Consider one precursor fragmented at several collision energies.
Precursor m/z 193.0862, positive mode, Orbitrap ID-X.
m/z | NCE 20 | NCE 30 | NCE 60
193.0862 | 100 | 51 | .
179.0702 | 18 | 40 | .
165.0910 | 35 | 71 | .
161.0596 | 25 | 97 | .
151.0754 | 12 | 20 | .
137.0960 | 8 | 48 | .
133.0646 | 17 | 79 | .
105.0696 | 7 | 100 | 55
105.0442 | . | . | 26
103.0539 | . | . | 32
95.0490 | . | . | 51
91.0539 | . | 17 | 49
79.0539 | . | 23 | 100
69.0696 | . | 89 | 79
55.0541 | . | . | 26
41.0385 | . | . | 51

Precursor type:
[M+H-2H2O]+
Key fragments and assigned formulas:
179.0702 C10H11O3+, 165.0910 C10H13O2+, 161.0596 C10H9O2+, 151.0754 C9H11O2+, 137.0960 C9H13O+, 133.0646 C9H9O+, 95.0490 C6H7O+, 55.0541 C4H7+
Neutral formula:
C11H16O5
To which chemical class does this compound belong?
Organoheterocyclic compounds > Pyrans > Pyranones and derivatives
Anyone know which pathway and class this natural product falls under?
Polyketides; Cyclic polyketides
Which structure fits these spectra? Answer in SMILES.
COc1cc(=O)oc(C(C)C(C)O)c1CO
Exam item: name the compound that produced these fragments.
(7S,8R)-(-)-Chlamydospordiol
Which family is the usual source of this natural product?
Nectriaceae
